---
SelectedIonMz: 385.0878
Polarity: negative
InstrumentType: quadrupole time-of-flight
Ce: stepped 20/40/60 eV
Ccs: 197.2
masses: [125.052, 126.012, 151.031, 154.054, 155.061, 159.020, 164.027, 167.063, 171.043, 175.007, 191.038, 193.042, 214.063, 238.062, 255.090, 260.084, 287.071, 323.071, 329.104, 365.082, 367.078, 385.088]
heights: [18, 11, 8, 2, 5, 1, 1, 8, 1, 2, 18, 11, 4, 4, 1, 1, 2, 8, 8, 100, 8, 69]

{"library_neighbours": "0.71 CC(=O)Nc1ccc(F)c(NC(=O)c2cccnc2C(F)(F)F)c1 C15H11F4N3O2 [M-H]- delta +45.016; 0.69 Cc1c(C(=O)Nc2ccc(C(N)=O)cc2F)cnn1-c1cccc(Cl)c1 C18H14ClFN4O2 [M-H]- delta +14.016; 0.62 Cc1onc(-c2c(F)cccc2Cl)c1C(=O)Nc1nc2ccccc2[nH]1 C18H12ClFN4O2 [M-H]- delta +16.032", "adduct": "[M-H]-", "formula": "C19H16ClFN4O2", "precursor_ion": "C19H15ClFN4O2-", "groups": "amide; benzene ring; pyrazole; aryl fluoride; aryl chloride", "smiles": "CC(=O)Nc1ccc(F)c(NC(=O)c2cnn(-c3ccccc3Cl)c2C)c1"}
